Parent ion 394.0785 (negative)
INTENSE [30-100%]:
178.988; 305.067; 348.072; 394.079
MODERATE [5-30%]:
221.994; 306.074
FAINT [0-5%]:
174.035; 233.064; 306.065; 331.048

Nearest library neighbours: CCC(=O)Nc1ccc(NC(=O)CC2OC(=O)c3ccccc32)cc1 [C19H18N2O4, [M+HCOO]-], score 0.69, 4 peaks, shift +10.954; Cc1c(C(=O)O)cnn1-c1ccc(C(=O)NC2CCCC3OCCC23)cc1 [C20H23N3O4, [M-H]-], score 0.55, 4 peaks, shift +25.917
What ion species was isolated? [M+HCOO]-
neutral_monoisotopic_mass: 349.0805
What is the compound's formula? C14H15ClF3N3O2
Proposed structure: C(F)(F)(F)c1cc(Cl)cc(C(=O)N2CCC(NC(N)=O)CC2)c1
Instrument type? Bruker timsTOF Pro 2
Collision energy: stepped 20/40/60 eV
Collision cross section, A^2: 187.7
